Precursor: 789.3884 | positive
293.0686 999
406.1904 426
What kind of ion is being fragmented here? [2M+Na]+. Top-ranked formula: C17H29N5O3S. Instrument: Bruker timsTOF Pro 2. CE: 60 eV. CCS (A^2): 271.2.
